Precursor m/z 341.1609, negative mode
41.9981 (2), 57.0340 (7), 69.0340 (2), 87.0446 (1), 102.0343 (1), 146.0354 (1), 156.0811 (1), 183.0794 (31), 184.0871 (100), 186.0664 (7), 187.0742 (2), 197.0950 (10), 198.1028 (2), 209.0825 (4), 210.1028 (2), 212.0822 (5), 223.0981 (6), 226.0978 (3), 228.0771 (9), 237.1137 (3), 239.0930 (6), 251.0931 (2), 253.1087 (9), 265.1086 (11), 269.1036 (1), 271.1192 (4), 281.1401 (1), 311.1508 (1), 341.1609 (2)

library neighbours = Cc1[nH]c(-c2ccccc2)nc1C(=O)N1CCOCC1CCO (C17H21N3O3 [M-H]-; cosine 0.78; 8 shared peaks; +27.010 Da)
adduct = [M-H]-
candidate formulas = C13H31ClN4S2 (+0.9 ppm), C18H22N4O3 (-3.0 ppm), C9H24FN8O3P (-3.3 ppm), C18H27FO3S (+4.9 ppm), C11H22N10OS (-5.0 ppm); 26 CHNOPSFCl formulas within 5 ppm
formula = C18H22N4O3
precursor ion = C18H21N4O3-
smiles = C1(c2nc(-c3ccc(C(=O)N4CCOCC4CCO)cc3)n[nH]2)CC1
instrument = Orbitrap ID-X
collision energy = NCE 60%
